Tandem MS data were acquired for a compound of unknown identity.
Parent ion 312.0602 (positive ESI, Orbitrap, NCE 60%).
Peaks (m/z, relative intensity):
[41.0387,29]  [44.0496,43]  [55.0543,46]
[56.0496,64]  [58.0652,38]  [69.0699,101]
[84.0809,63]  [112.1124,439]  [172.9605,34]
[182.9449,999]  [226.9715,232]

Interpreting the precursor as [M+H]+ gives M = 312.0602 - 1.0073, i.e. 311.0529 Da.
Elemental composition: C14H18BrNO2, +2.7 ppm, RDBE 6.
Sub-formulas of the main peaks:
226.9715 C9H8BrO2+, loss of piperidine (C5H11N)
182.9449 C7H4BrO+, loss of C7H15NO
112.1124 C7H14N+, loss of C7H5BrO2
84.0809 C5H10N+, loss of C9H9BrO2; tetrahydropyridinium (piperidine type)
69.0699 C5H9+, loss of C9H10BrNO2
58.0652 C3H8N+, loss of C11H11BrO2
56.0496 C3H6N+, loss of C11H13BrO2
55.0543 C4H7+, loss of C10H12BrNO2
44.0496 C2H6N+, loss of C12H13BrO2
It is 2-(piperidin-1-yl)ethyl 4-bromobenzoate, C14H18BrNO2; SMILES string O=C(OCCN1CCCCC1)c1ccc(Br)cc1.
